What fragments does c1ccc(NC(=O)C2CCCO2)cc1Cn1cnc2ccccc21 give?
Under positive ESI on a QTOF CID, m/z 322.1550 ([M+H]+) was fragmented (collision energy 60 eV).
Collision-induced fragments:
BIG PEAKS (30-100%): 77.0401; 79.0555; 91.0553; 106.0660; 108.0821; 143.0739
MID-SIZE PEAKS (5-30%): 93.0582; 115.0553; 120.0819; 130.0662; 134.0608; 176.1078
